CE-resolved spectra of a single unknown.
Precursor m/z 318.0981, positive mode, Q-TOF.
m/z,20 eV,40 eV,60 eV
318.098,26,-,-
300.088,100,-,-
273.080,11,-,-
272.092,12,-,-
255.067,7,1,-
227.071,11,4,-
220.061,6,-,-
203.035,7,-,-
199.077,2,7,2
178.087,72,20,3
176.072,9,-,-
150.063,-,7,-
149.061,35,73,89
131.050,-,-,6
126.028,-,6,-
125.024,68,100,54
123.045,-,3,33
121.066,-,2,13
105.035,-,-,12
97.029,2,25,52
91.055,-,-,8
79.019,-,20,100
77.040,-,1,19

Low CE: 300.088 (C16H14NO5+) most intense. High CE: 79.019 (C5H3O+) most intense.
ADDUCT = [M+H]+
FORMULA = C16H15NO6
SMILES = O=C(Cc1ccc2c(c1)OCCO2)NCc1ccc(C(=O)O)o1
